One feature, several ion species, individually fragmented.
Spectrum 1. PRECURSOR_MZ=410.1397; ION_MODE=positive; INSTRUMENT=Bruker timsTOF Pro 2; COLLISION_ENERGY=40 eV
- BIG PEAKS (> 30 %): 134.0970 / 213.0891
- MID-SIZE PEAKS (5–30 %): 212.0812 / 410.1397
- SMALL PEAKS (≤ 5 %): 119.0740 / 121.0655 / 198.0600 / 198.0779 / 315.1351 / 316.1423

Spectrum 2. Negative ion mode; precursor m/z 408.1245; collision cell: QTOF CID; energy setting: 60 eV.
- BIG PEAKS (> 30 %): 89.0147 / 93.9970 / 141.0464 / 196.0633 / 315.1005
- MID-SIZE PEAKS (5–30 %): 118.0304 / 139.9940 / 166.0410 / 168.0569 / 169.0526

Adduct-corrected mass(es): 409.1324 from 410.1397 as [M+H]+; 409.1318 from 408.1245 as [M-H]-.
Q: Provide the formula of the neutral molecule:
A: C19H19N7O2S
Q: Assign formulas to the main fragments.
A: from the [M-H]- precursor, 196.0633 C10H6N5-; 93.9970 CH4NO2S-
Q: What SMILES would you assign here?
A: CNS(=O)(=O)c1ccc(C(C)Nc2ccc3nnc(-c4ccccn4)n3n2)cc1
